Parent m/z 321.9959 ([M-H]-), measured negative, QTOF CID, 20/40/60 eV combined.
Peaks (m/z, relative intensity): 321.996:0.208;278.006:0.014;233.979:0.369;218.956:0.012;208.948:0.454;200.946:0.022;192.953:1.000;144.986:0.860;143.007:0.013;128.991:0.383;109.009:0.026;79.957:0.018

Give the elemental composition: C11H11ClFNO5S
Degree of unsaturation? 6
Predicted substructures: carboxylic acid; sulfonamide; benzene ring; morpholine; aryl fluoride; aryl chloride
SMILES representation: O=C(O)C1COCCN1S(=O)(=O)c1ccc(F)c(Cl)c1
